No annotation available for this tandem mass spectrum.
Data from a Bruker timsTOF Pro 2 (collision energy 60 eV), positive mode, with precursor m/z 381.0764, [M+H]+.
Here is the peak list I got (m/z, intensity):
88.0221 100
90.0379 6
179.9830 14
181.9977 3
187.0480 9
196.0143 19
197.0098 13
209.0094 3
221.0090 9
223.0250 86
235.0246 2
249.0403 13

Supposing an [M+H]+ ion, M works out to 381.0764 - 1.0073 = 380.0691 Da.
formula_candidates=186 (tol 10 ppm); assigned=C14H16ClF3N4OS; error=+1.5 ppm; rdbe=7
Explained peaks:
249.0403 C10H9ClF3N2+, loss of C4H8N2OS
223.0250 C8H7ClF3N2+, loss of C6H10N2OS
221.0090 C8H5ClF3N2+, loss of C6H12N2OS
209.0094 C7H5ClF3N2+, loss of C7H12N2OS
187.0480 C8H6F3N2+, loss of C6H11ClN2OS
179.9830 C6H2ClF3N+, loss of C8H15N3OS
90.0379 C3H8NS+, loss of C11H9ClF3N3O
88.0221 C3H6NS+, loss of C11H11ClF3N3O
Fragment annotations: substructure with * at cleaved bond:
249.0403 *CCN(CC*)c1ncc(C(F)(F)F)cc1Cl
179.9830 *c1ncc(C(F)(F)F)cc1Cl
90.0379 *C1CSCN1
88.0221 *C1CSCN1
Spectrum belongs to 1-[3-chloro-5-(trifluoromethyl)pyridin-2-yl]-4-(1,3-thiazolidine-4-carbonyl)piperazine (C14H16ClF3N4OS); structure given as O=C(C1CSCN1)N1CCN(c2ncc(C(F)(F)F)cc2Cl)CC1.
Isomeric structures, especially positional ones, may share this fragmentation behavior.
